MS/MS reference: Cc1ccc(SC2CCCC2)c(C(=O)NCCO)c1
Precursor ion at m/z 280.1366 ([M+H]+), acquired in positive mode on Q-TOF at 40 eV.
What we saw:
major (>30%):
151.022 [C8H7OS+] / 168.094 / 175.058 [C11H11S+] / 186.050 [C12H10S+] / 201.074 [C13H13S+]
moderate (5-30%):
123.027 [C7H7S+] / 142.078 / 161.043 [C10H9S+] / 163.058 [C10H11S+] / 171.027 [C11H7S+] / 185.043 [C12H9S+] / 199.058 [C13H11S+]
